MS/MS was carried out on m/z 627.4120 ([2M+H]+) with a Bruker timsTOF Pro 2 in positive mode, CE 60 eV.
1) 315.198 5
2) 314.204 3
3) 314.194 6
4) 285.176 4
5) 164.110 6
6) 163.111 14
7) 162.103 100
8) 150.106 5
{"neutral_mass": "313.2015", "formula": "C16H23N7", "fragments": "163.111 C9H13N3+; 162.103 C9H12N3+", "rdbe": "9", "smiles": "Cc1nc2n(n1)CC(NCc1cnc(N3CCCC3)nc1)CC2"}
